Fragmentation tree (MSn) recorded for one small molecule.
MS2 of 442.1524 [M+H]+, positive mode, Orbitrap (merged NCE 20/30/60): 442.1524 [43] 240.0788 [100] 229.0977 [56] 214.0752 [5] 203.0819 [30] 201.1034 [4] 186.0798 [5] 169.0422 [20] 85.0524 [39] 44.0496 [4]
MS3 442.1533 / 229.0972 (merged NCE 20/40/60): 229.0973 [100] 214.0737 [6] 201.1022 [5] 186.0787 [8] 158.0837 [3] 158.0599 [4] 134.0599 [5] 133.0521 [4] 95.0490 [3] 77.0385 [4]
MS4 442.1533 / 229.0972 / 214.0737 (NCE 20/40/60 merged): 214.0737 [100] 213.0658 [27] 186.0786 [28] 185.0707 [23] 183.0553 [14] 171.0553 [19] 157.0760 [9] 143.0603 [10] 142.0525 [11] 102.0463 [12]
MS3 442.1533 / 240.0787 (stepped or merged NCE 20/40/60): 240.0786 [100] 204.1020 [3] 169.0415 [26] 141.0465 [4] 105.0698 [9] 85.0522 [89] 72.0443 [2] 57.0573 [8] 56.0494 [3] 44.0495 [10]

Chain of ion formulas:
C23H25ClN3O4+, minus C10H12ClNO2 gives C13H13N2O2+, minus CH3 gives C12H10N2O2+
C23H25ClN3O4+, minus C11H10N2O2 gives C12H15ClNO2+
FORMULA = C23H24ClN3O4
SMILES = COc1ccc(-c2ccc(=O)n(CCNC(=O)COc3cc(C)c(Cl)c(C)c3)n2)cc1
